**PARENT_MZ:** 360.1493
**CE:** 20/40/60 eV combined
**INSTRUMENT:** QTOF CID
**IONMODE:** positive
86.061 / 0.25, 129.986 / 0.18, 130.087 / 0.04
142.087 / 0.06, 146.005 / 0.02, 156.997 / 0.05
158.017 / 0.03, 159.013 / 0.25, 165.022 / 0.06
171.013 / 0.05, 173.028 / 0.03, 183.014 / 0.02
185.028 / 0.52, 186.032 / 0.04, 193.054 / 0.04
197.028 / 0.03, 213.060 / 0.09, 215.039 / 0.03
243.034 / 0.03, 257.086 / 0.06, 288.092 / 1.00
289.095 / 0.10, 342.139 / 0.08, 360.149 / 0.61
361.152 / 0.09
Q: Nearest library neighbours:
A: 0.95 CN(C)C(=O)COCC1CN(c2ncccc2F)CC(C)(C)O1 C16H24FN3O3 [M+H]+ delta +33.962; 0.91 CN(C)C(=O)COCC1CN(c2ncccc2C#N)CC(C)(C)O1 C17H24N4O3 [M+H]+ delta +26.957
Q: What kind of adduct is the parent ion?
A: [M+H]+
Q: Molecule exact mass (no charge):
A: 359.1412
Q: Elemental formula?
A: C16H23ClFN3O3
Q: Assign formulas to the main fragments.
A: 288.092 C12H16ClFN3O2+, 185.028 C8H7ClFN2+, 159.013 C6H5ClFN2+
Q: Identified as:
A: 2-{[4-(5-chloro-3-fluoropyridin-2-yl)-6,6-dimethylmorpholin-2-yl]methoxy}-N,N-dimethylacetamide
Q: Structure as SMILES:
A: CN(C)C(=O)COCC1CN(c2ncc(Cl)cc2F)CC(C)(C)O1
